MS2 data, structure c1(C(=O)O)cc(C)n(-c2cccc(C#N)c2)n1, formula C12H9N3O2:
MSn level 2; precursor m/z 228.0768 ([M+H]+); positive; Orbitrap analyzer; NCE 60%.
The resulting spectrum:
54.0338 = 6 / 102.0337 = 5 [C7H4N+] / 114.0337 = 46 / 120.0443 = 9 / 128.0493 = 33 / 129.0446 = 11 / 130.0399 = 15 / 132.0443 = 6 / 140.0368 = 9 [C9H4N2+] / 141.0446 = 28 [C9H5N2+] / 142.0524 = 8 [C9H6N2+] / 143.0603 = 6 [C9H7N2+] / 146.0599 = 5 / 153.0445 = 5 [C10H5N2+] / 155.0601 = 40 [C10H7N2+] / 159.0551 = 5 [C9H7N2O+] / 167.0477 = 100 [C10H5N3+] / 180.0556 = 9 [C11H6N3+] / 181.0633 = 9 [C11H7N3+] / 228.0765 = 18 [C12H10N3O2+]
